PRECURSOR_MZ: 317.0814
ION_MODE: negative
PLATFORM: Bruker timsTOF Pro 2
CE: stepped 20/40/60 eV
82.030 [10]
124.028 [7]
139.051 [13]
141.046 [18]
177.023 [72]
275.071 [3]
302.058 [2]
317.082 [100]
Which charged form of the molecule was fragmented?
[M-H]-
Which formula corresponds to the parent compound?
C15H15ClN4O2
Please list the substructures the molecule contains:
amide, benzene ring, imidazole, aryl chloride
Structure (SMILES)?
Cc1nc(C(=O)N(C)C(C)c2nc3cc(Cl)ccc3[nH]2)co1
